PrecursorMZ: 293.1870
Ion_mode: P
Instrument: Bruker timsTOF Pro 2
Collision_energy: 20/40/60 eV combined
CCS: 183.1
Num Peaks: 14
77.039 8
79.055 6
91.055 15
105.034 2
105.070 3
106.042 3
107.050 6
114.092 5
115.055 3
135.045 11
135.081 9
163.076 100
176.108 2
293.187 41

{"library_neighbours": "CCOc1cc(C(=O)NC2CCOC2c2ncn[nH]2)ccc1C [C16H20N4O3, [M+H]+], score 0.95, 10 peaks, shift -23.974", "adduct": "[M+H]+", "neutral_mass": "292.1787", "formula": "C16H24N2O3", "diagnostic_ions": "77.039 = phenyl", "smiles": "O=C(NCC1CN(C)CCO1)c1ccc(C)c(OCC)c1"}
